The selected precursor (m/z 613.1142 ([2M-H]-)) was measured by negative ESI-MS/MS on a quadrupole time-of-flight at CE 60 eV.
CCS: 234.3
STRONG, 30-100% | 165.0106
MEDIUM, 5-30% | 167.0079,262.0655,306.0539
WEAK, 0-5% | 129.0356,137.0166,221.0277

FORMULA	C15H14ClNO4
GROUPS	carboxylic acid, amide, benzene ring, pyrrolidine, aryl chloride
SMILES	O=C(O)C1CCN(C(=O)C2=Cc3cc(Cl)ccc3OC2)C1
